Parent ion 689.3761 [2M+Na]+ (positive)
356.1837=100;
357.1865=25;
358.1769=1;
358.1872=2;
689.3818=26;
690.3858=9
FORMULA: C19H27NO4
INSTRUMENT: Bruker timsTOF Pro 2
COLLISION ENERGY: 20 eV
CCS: 279.1
